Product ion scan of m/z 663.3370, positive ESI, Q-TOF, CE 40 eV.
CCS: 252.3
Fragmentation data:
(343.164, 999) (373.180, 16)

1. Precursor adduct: [2M+Na]+
2. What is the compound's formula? C17H24N2O4
